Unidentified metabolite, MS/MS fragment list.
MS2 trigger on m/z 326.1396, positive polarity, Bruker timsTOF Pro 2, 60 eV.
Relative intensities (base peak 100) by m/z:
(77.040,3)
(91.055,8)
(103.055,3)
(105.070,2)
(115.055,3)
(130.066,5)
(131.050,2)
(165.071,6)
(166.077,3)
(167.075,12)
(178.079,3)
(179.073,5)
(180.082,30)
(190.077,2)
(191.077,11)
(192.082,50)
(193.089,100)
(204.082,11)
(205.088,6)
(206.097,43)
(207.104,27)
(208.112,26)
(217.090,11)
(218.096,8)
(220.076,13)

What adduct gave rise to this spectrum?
[M+H]+
Formula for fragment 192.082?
C14H10N+
Which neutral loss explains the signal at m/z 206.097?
C4H8O4
Proposed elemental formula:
C19H19NO4
Which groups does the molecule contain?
ester, amide, methoxy, benzene ring
Proposed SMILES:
COCC(=O)OCC(=O)N1c2ccccc2CCc2ccccc21
Proper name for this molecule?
2-{2-azatricyclo[9.4.0.0,3,8]pentadeca-1(15),3,5,7,11,13-hexaen-2-yl}-2-oxoethyl 2-methoxyacetate
